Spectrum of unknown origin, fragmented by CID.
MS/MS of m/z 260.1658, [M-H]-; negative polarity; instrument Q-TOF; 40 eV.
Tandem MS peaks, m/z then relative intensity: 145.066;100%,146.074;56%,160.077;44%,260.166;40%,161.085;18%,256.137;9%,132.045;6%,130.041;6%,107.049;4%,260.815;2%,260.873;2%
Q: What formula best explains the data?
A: C16H23NO2
Q: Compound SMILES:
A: Oc1ccc2c(c1)C(NC1CCCCC1O)CCC2
